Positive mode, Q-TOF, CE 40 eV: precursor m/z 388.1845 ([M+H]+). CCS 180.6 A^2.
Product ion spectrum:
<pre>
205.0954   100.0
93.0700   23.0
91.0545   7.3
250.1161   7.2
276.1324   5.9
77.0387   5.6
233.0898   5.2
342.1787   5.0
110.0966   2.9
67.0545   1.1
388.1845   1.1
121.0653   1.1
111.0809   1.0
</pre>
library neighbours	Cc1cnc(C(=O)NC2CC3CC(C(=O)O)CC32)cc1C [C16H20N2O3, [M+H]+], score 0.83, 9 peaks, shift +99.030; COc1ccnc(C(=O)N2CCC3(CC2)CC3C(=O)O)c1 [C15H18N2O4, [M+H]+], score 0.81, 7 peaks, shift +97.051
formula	C18H24F3N3O3
fragments	342.1787 C17H23F3N3O+; 276.1324 C12H17F3N3O+; 250.1161 C10H15F3N3O+; 233.0898 C10H12F3N2O+; 205.0954 C9H12F3N2+; 93.0700 C7H9+; 91.0545 C7H7+; 77.0387 C6H5+
neutral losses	CH2O2 (formic acid (or H2O + CO)) to 342.1787
groups	carboxylic acid, amide, pyrazole, trifluoromethyl
smiles	C1(C(=O)O)CC2CC(NC(=O)C(C)c3c(C)nn(CC(F)(F)F)c3C)C2C1
